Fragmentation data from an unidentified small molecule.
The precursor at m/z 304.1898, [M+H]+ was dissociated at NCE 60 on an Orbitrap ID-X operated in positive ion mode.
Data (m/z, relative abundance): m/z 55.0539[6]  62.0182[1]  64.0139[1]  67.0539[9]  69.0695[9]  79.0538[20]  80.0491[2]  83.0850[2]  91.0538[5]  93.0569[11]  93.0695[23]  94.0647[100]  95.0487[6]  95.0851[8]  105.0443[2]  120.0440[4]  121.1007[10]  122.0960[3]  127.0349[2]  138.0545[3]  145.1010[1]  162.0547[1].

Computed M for [M+H]+: 304.1898 - 1.0073 = 303.1825
Exam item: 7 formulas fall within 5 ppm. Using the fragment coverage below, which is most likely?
C12H26N5O2P +0.4 ppm, 95%
C11H22FN7O2 +2.1 ppm, 94%
C18H25NO3 -3.0 ppm, 97%
Top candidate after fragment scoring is C18H25NO3 at -3.0 ppm with RDBE 7.
Subformula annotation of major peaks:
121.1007 C9H13+, loss of C9H13NO3
94.0647 C6H8N+, loss of C12H18O3
93.0695 C7H9+, loss of C11H17NO3
93.0569 C6H7N+, loss of C12H19O3
79.0538 C6H7+, loss of C12H19NO3
Candidate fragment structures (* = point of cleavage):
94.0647 *Nc1ccc(*)cc1
93.0569 *Nc1ccc(*)cc1
79.0538 *c1ccc(*)cc1
Annotation: CCOC(=O)c1ccc(NC(=O)CCC2CCCCC2)cc1, C18H25NO3
